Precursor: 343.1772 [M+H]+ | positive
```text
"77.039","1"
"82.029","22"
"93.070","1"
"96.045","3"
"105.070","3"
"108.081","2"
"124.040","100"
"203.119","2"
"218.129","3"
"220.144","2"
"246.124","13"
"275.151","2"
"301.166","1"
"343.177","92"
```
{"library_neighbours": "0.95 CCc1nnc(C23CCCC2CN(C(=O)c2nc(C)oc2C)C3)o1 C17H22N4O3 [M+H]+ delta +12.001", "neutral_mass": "342.1692", "formula": "C18H22N4O3", "smiles": "Cc1nc(C(=O)N2CC3CCCC3(c3nnc(C4CC4)o3)C2)c(C)o1", "instrument": "Bruker timsTOF Pro 2", "collision_energy": "20/40/60 eV combined", "ccs": "182.5"}
